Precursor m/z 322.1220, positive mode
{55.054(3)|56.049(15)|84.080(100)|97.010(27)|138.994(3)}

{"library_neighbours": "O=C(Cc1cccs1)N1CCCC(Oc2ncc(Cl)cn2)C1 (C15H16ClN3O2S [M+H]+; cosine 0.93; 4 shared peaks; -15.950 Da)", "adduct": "[M+H]+", "candidate_formulas": "C15H19N3O3S (0.0 ppm), C14H21ClFNO4 (+1.3 ppm), C10H20ClN7OS (+2.7 ppm), C12H20FN3O4S (-3.5 ppm), C9H22Cl2FN5O2 (+3.9 ppm); 26 CHNOPSFCl formulas within 5 ppm", "formula": "C15H19N3O3S", "fragments": "97.010 C5H5S+; 84.080 C5H10N+; 56.049 C3H6N+", "diagnostic_ions": "84.080 = tetrahydropyridinium (piperidine type)", "smiles": "C1CC(OCc2nc(C)no2)CN(C(=O)Cc2ccsc2)C1", "instrument": "Orbitrap ID-X", "collision_energy": "NCE 60"}
